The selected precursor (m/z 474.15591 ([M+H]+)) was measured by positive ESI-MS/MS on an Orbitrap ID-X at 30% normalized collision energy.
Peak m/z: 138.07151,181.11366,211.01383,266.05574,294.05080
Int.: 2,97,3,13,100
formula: C23H22F3N5OS
fragments: 294.05080 C13H10F2N3OS+, 266.05574 C12H10F2N3S+, 181.11366 C10H14FN2+
smiles: CCc1nc2sc(C(c3ccc(F)c(F)c3)N3CCN(c4ccc(F)cc4)CC3)c(O)n2n1
